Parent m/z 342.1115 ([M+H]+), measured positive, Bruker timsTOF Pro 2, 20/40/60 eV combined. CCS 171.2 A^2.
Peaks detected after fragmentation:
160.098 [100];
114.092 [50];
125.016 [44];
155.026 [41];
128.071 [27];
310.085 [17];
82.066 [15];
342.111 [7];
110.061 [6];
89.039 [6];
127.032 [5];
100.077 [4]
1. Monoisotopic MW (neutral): 341.1030
2. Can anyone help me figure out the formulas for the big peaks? 160.098 C7H14NO3+; 155.026 C8H8ClO+; 128.071 C6H10NO2+; 125.016 C7H6Cl+; 114.092 C6H12NO+
3. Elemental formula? C16H20ClNO5
4. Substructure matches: carboxylic acid; amide; methoxy; benzene ring; pyrrolidine; aryl chloride
5. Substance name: 1-[2-(2-chloro-6-methoxyphenyl)acetyl]-2-(methoxymethyl)pyrrolidine-2-carboxylic acid
6. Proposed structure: COCC1(C(=O)O)CCCN1C(=O)Cc1c(Cl)cccc1OC
